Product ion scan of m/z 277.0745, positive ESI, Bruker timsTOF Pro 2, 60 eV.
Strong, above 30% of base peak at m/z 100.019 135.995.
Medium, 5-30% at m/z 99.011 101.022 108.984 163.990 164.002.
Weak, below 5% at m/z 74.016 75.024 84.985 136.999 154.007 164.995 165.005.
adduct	[M+H]+
candidate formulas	C9H10F2N4O4 (+0.8 ppm), C9H16ClF3N2S (-0.9 ppm), C14H13ClN2O2 (+2.4 ppm), C12H9FN4O3 (+4.9 ppm); 46 CHNOPSFCl formulas within 10 ppm
formula	C14H13ClN2O2
fragments	164.002 C9H5ClO+; 135.995 C7H3ClN+; 100.019 C7H2N+
smiles	N#Cc1ccc(Cl)c(C(=O)N2CCOCC23CC3)c1
name	4-chloro-3-{7-oxa-4-azaspiro[2.5]octane-4-carbonyl}benzonitrile
